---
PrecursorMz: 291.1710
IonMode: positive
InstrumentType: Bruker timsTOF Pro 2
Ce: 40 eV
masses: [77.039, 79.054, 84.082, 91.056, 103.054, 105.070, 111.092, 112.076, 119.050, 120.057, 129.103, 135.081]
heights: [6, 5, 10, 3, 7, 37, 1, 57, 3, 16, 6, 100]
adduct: [M+H]+
formula: C16H22N2O3
smiles: COc1cccc(C(C)C(=O)N(C)C2CC(C(N)=O)C2)c1
